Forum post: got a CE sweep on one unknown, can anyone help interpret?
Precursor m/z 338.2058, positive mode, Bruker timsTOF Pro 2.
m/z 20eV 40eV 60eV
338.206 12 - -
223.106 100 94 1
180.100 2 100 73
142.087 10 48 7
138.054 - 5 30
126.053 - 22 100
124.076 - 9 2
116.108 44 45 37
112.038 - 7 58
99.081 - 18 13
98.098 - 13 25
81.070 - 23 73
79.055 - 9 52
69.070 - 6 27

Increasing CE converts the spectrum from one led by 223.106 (C9H14F3N2O+) to one led by 126.053 (C4H7F3N+).
Q: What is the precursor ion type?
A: [M+H]+
Q: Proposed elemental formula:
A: C15H26F3N3O2
Q: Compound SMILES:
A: O=C(NCC1CCN(CC(F)(F)F)CC1)N1CCC(CO)CC1
